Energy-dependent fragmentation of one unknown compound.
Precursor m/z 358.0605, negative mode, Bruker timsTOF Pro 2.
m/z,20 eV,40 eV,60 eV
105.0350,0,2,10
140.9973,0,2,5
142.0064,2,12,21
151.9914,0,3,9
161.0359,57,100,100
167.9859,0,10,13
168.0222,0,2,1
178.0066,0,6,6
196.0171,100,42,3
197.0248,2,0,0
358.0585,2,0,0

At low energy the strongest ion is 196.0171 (C9H7ClNO2-), but at high energy 161.0359 (C8H5N2O2-) outgrows it.
By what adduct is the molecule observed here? [M-H]-. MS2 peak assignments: 196.0171 C9H7ClNO2-; 167.9859 C7H3ClNO2-; 161.0359 C8H5N2O2-; 142.0064 C6H5ClNO-. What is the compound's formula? C17H14ClN3O4. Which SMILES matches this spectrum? [nH]1c(=O)c2ccccc2c(=O)n1CCC(=O)Nc1cccc(Cl)c1O.
